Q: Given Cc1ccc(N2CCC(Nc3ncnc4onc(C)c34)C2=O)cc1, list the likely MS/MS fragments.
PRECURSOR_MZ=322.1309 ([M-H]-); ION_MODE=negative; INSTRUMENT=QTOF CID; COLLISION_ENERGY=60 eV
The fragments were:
abundant (over 30%): 187.063. less abundant (5 to 30%): 106.040	106.066	120.021	147.032	149.046	159.031	161.048.
